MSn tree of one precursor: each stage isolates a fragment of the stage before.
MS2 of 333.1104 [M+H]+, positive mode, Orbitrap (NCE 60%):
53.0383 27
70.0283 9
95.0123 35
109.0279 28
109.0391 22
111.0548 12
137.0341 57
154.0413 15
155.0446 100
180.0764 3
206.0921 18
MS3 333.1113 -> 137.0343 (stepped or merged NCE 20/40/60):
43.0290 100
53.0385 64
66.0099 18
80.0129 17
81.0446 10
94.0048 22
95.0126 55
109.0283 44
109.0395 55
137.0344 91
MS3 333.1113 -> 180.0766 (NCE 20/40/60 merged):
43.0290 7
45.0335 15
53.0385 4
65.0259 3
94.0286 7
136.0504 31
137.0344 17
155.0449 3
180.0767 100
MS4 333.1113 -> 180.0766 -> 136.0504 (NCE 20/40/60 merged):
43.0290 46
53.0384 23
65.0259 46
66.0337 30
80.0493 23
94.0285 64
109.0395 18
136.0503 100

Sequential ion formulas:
C16H18ClN4O2+ -(C10H13ClN2)-> C6H5N2O2+
C16H18ClN4O2+ -(C8H8ClN)-> C8H10N3O2+ -(C2H4O)-> C6H6N3O+
Which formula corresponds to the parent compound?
C16H17ClN4O2
Predicted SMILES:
Cn1nc(C(=O)N2CCN(c3ccccc3Cl)CC2)ccc1=O
